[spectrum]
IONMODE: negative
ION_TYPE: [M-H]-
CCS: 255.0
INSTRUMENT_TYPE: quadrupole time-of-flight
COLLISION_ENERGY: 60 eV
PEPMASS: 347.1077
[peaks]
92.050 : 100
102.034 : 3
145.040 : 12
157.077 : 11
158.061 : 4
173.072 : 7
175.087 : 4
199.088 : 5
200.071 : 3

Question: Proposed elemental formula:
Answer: C17H20N2O4S
Question: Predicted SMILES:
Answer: O=C(CC1(C(=O)O)CCSC1)Nc1ccccc1C(=O)NC1CC1
